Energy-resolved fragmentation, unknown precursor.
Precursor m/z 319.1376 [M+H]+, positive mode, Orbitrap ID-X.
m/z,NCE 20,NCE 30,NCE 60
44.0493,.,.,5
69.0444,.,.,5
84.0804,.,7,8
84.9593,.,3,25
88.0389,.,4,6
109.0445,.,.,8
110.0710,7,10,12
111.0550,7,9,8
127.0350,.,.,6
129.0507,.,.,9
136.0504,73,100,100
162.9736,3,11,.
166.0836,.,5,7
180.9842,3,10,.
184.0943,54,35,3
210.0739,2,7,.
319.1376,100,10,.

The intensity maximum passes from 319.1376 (C13H18F3N4O2+) at low energy to 136.0504 (C6H6N3O+) at high energy.
Top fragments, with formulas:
184.0943 C7H13F3NO+; 136.0504 C6H6N3O+; 110.0710 C5H8N3+
Determine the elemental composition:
C13H17F3N4O2
What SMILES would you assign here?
Cc1nccc(NC(=O)N2CCCC(O)(C(F)(F)F)CC2)n1
Compound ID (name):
4-hydroxy-N-(2-methylpyrimidin-4-yl)-4-(trifluoromethyl)azepane-1-carboxamide
